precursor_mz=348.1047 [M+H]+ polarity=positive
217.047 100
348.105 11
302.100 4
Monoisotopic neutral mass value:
347.0969
Formulas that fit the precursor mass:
C11H15F2N7O2S (-0.5 ppm), C18H15F2NO4 (+1.5 ppm), C16H17F4NOS (+2.1 ppm), C12H17F4NO6 (-5.1 ppm), C24H13NO2 (+8.1 ppm); 84 CHNOPSFCl formulas within 10 ppm
Which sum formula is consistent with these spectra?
C18H15F2NO4
How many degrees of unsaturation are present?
11
Structural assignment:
O=C(O)C1CN(C(=O)c2ccc(-c3ccc(F)cc3)cc2F)CCO1
MS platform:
Bruker timsTOF Pro 2
CE:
20 eV
CCS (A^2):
178.6
